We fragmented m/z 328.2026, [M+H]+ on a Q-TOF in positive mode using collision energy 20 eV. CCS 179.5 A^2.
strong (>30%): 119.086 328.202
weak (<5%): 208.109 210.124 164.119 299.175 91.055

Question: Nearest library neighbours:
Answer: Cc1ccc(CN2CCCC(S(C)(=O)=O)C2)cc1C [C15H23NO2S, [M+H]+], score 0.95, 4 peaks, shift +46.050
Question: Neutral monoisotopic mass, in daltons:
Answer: 327.1947
Question: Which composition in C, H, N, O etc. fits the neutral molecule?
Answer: C19H25N3O2
Question: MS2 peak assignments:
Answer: 208.109 C10H14N3O2+; 119.086 C9H11+
Question: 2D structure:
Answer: Cc1cccc(C)c1CN1CC(C(=O)O)C(c2cnn(C)c2C)C1
Question: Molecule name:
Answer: (3R,4S)-4-(1,5-dimethyl-1H-pyrazol-4-yl)-1-[(2,6-dimethylphenyl)methyl]pyrrolidine-3-carboxylic acid
